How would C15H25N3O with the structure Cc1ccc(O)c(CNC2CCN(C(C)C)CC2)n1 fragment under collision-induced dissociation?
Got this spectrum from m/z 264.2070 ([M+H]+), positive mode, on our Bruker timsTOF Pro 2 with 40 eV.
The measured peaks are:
+++ (> 30 %): 84.0816 [C5H10N+] 126.1283 [C8H16N+]. ++ (5–30 %): 94.0667 [C6H8N+] 122.0608 [C7H8NO+]. + (≤ 5 %): 72.0822 [C4H10N+] 134.0716.
Ion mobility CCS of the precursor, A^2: 248.3
